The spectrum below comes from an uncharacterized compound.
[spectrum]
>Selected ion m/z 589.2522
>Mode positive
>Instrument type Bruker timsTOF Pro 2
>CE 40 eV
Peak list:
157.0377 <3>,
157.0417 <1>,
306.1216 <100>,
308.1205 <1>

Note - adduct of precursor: [2M+Na]+
What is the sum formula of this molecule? C16H17N3O2
Which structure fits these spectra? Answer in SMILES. O=C(NCc1ccccn1)N1CCOc2ccccc2C1
Identify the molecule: N-[(pyridin-2-yl)methyl]-2,3,4,5-tetrahydro-1,4-benzoxazepine-4-carboxamide
